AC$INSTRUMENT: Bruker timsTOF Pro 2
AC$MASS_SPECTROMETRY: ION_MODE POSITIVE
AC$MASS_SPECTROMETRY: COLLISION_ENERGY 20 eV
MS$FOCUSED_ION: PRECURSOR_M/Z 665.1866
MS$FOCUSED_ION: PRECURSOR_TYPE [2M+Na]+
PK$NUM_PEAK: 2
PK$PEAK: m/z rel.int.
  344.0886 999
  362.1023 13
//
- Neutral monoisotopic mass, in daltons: 321.0988
- Assigned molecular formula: C14H15F4NO3
